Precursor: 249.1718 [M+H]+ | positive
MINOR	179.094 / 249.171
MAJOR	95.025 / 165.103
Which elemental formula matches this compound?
C13H20N4O
Any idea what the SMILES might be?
CCC(CC)n1ccc(C(=O)N(C)CCC#N)n1
Which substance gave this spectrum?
N-(2-cyanoethyl)-N-methyl-1-(pentan-3-yl)-1H-pyrazole-3-carboxamide
MS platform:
Bruker timsTOF Pro 2
Which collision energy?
20 eV
Collision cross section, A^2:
158.1
